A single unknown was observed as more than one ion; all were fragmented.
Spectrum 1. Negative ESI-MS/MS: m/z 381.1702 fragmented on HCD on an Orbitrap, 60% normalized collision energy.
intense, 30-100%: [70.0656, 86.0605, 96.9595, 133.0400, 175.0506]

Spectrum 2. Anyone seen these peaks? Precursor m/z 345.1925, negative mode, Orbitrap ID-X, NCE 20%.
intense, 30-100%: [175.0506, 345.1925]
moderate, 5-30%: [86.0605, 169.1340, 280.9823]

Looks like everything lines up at 346.2008 from 381.1702 as [M+Cl]-, 346.1998 from 345.1925 as [M-H]- neutral.
Question: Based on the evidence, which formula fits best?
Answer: C18H26N4O3
Question: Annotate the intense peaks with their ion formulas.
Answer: from the [M+Cl]- precursor, 175.0506 C9H7N2O2-, 86.0605 C4H8NO-, 70.0656 C4H8N-
Question: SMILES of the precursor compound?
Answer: CC(=O)Nc1cccc(NC(=O)N2CCCN(C(=O)C(C)C)CC2)c1
